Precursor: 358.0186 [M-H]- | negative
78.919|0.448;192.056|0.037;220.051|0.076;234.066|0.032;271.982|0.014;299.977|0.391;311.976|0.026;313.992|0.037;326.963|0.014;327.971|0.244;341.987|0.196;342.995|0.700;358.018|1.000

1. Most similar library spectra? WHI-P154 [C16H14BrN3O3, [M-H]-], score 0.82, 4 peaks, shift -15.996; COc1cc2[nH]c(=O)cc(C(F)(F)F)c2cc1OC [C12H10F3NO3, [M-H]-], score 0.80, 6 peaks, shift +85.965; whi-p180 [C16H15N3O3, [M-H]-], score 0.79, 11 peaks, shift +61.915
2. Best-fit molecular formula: C16H14BrN3O2
3. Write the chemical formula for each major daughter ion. 342.995 C15H10BrN3O2-, 299.977 C13H7BrN3O-, 78.919 Br-
4. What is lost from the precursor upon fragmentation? CH3 (a methyl radical) to 342.995
5. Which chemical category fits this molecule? Organoheterocyclic compounds > Diazanaphthalenes > Benzodiazines
6. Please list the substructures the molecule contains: methoxy; aniline nitrogen; benzene ring; pyrimidine; aryl bromide
7. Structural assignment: c1nc(Nc2cccc(Br)c2)c2cc(OC)c(OC)cc2n1
8. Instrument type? Orbitrap ID-X, MSn scans merged into one pseudo-MS2
9. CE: merged NCE 20/30/40/60
